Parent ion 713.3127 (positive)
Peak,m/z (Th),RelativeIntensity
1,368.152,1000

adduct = [2M+Na]+
formula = C17H23N5OS
fragments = 368.152 C17H23N5NaOS+
rdbe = 9
instrument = Bruker timsTOF Pro 2
collision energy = 20 eV
ccs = 249.6
